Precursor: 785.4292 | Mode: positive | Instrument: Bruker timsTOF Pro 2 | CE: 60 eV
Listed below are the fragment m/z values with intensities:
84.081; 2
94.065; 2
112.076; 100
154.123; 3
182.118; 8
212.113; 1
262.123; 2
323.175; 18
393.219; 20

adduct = [2M+H]+
neutral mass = 392.2100
precursor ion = C48H57N4O6+
fragments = 393.219 C24H29N2O3+; 323.175 C20H23N2O2+; 182.118 C10H16NO2+; 154.123 C9H16NO+; 112.076 C6H10NO+
diagnostic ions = 84.081 = tetrahydropyridinium (piperidine type)
formula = C24H28N2O3
rdbe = 12
groups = amide; benzene ring; piperidine
smiles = CC(C)C(=O)N1CCC(C(=O)Nc2cccc(-c3ccc4c(c3)CCO4)c2)CC1
